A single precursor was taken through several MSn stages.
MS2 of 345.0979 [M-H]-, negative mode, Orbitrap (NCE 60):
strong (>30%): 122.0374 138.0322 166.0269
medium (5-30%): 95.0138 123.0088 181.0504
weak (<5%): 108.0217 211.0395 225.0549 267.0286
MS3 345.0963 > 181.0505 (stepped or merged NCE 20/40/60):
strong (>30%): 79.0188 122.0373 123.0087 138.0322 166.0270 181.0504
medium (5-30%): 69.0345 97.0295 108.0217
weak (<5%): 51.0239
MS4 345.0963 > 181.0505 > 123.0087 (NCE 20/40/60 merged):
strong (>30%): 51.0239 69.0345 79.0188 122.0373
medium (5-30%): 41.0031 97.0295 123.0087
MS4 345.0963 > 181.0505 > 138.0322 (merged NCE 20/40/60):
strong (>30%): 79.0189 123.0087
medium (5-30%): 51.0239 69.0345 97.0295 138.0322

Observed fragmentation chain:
C18H17O7- -(C9H8O3)-> C9H9O4- -(C3H6O)-> C6H3O3-
C18H17O7- -(C9H8O3)-> C9H9O4- -(C2H3O)-> C7H6O3-
1. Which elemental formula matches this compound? C18H18O7
2. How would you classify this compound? Benzophenones
3. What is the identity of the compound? Monomethylsulochrin
4. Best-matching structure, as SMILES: COC(=O)c1cc(O)cc(OC)c1C(=O)c1c(O)cc(C)cc1OC
